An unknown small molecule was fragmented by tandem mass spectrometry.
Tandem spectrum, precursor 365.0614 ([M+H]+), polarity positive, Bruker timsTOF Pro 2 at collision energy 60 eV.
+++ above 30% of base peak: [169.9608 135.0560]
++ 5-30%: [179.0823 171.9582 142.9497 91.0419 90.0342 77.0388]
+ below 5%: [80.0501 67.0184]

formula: C15H17BrN4O2
groups: amide; pyridine; pyrazole; aryl bromide
smiles: CC1Cc2c(C(=O)NCc3ccc(Br)cn3)n[nH]c2C(C)O1
